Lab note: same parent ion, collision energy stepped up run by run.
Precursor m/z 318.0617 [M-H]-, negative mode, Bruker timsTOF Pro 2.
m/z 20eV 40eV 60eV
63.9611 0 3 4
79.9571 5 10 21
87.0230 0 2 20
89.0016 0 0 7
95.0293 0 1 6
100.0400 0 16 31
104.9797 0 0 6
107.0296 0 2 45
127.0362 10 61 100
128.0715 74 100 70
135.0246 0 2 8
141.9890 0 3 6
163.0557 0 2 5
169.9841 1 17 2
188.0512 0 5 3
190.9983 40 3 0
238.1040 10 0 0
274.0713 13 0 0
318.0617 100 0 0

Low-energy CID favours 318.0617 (C13H14F2NO4S-), whereas high-energy CID favours 127.0362 (C7H5F2-).
FRAGMENTS	274.0713 C12H14F2NO2S-, 190.9983 C7H5F2O2S-, 169.9841 C7H3FO2S-, 128.0715 C6H10NO2-, 127.0362 C7H5F2-, 107.0296 C7H4F-, 100.0400 C4H6NO2-, 87.0230 C7H3-
FORMULA	C13H15F2NO4S
SMILES	O=C(O)CN(C1CCC1)S(=O)(=O)Cc1ccc(F)cc1F
